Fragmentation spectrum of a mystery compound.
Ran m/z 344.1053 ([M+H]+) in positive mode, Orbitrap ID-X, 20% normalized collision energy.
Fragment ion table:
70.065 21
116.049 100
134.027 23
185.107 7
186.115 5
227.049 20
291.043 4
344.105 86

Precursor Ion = C17H18N3O3S+
Fragments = 227.049 C9H11N2O3S+, 134.027 C4H8NO2S+, 116.049 C8H6N+, 70.065 C4H8N+
Diagnostic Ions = 70.065 = pyrrolinium (proline/pyrrolidine immonium)
Formula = C17H17N3O3S
Smiles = N#Cc1cccc(Cn2cc(S(=O)(=O)N3CCCC3)ccc2=O)c1
Name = 3-{[2-OXO-5-(PYRROLIDINE-1-SULFONYL)-1,2-DIHYDROPYRIDIN-1-YL]METHYL}BENZONITRILE
